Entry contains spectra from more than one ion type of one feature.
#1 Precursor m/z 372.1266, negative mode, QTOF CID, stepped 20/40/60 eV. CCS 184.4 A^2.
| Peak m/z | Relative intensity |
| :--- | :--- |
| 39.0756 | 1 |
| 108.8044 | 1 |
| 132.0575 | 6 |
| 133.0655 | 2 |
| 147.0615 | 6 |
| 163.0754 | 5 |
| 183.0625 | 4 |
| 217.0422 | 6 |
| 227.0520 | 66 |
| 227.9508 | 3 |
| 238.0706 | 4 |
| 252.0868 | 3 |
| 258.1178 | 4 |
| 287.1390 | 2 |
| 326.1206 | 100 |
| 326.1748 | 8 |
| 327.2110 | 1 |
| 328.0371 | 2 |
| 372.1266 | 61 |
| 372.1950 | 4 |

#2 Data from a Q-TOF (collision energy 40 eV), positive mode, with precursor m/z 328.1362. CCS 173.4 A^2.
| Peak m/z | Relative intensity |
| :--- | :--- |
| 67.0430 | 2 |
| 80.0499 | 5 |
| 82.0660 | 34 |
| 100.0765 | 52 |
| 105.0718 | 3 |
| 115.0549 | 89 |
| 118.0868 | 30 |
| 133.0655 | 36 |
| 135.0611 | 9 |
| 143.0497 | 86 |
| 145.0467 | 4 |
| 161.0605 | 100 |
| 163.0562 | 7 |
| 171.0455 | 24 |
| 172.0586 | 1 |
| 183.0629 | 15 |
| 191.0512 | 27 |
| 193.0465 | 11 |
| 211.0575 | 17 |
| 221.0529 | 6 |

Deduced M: 327.1284 from 372.1266 as [M+HCOO]-; 327.1289 from 328.1362 as [M+H]+.
1. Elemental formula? C16H19F2NO4
2. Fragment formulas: from the [M+H]+ precursor, 211.0575 C11H9F2O2+, 143.0497 C10H7O+, 118.0868 C5H12NO2+, 100.0765 C5H10NO+, 82.0660 C5H8N+
3. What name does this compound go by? (3R,5S)-1-[(1RS,2RS)-2-[4-(difluoromethoxy)phenyl]cyclopropanecarbonyl]piperidine-3,5-diol
4. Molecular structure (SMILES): O=C(C1CC1c1ccc(OC(F)F)cc1)N1CC(O)CC(O)C1
